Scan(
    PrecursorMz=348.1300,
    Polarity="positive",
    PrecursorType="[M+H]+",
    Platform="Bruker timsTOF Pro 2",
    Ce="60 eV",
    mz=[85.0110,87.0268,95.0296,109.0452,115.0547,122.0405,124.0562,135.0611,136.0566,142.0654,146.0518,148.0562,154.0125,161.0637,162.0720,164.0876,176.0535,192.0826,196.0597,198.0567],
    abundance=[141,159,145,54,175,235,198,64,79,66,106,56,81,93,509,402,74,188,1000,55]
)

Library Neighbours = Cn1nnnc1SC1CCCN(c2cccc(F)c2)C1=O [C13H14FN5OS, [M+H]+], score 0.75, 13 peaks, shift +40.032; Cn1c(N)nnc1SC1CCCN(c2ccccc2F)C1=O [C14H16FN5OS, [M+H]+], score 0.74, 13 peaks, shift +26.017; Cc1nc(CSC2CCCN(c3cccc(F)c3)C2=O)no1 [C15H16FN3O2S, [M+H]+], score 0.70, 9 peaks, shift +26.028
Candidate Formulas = C16H18FN5OS (+3.2 ppm), C8H14F5N9O (-4.1 ppm), C15H22FNO5S (+7.1 ppm), C15H17F4N3O2 (-8.5 ppm); 69 CHNOPSFCl formulas within 10 ppm
Formula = C16H18FN5OS
Fragments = 196.0597 C10H11FNS+, 192.0826 C11H11FNO+, 164.0876 C10H11FN+, 162.0720 C10H9FN+, 124.0562 C7H7FN+, 122.0405 C7H5FN+, 115.0547 C9H7+, 87.0268 C4H7S+
Groups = lactam, thioether, benzene ring, aryl fluoride
Smiles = O=C1C(SCc2nnnn2C2CC2)CCCN1c1cccc(F)c1
